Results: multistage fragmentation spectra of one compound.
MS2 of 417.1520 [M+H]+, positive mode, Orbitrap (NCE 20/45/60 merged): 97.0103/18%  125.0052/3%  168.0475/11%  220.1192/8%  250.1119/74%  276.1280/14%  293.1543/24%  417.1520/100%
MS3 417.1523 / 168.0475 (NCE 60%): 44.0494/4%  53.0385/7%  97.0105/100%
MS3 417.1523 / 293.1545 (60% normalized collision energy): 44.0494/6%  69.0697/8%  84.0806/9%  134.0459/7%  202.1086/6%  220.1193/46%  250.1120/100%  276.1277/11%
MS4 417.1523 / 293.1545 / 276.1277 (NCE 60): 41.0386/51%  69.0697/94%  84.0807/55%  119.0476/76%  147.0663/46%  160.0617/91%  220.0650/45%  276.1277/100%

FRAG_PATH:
C19H25N6OS2+, minus C11H15N5S gives C8H10NOS+
C19H25N6OS2+, minus C6H4OS gives C13H21N6S+, minus H3N gives C13H18N5S+
1. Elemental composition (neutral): C19H24N6OS2
2. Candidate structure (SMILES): C(CNC(=O)Cc1cccs1)n1ncc2c(N3CCCCC3)nc(SC)nc21
